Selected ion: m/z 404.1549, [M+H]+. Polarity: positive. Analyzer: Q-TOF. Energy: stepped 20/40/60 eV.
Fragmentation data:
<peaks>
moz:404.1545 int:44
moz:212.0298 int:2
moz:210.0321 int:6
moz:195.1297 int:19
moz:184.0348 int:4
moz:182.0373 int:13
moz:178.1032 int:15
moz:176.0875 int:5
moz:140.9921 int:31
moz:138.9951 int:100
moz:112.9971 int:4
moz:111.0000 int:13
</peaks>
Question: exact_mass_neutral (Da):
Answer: 403.1463
Question: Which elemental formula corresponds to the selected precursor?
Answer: C21H24ClFN3O2+
Question: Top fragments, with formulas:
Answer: 210.0321 C10H9ClNO2+; 195.1297 C11H16FN2+; 178.1032 C11H13FN+; 176.0875 C11H11FN+; 111.0000 C6H4Cl+
Question: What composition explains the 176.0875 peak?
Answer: C11H11FN+
Question: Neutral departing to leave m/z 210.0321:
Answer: C11H15FN2
Question: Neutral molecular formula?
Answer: C21H23ClFN3O2
Question: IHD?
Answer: 11
Question: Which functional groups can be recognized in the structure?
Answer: amide; aniline nitrogen; benzene ring; pyrrolidine; aryl fluoride; aryl chloride
Question: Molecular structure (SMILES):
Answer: CC(NC(=O)c1ccccc1Cl)C(=O)NCC1CCN(c2ccc(F)cc2)C1
